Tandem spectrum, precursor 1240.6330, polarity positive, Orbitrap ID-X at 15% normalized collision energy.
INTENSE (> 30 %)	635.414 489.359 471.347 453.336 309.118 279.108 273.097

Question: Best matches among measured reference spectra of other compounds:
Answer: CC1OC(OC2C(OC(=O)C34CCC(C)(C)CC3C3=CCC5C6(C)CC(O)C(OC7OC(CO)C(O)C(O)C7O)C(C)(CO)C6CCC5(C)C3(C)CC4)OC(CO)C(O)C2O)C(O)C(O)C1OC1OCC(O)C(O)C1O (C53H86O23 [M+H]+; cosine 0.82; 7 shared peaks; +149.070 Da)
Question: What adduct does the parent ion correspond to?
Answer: [M+NH4]+
Question: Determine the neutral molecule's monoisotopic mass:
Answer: 1222.5982
Question: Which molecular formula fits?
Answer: C58H94O27
Question: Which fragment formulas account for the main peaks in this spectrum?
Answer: 635.414 C36H59O9+; 309.118 C12H21O9+; 279.108 C11H19O8+
Question: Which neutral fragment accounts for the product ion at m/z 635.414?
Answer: C22H39NO18
Question: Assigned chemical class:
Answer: Prenol lipids
Question: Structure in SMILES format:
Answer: CC1OC(OC2C(OC(=O)C34CCC(C)(C)CC3C3=CCC5C6(C)CC(O)C(OC7OC(CO)C(O)C(O)C7O)C(C)(CO)C6CCC5(C)C3(C)CC4)OC(CO)C(O)C2O)C(O)C(OC2OCC(O)(CO)C2O)C1OC1OCC(O)C(O)C1O
Question: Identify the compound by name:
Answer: Polygalasaponin V
Question: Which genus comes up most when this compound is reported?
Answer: Polygala
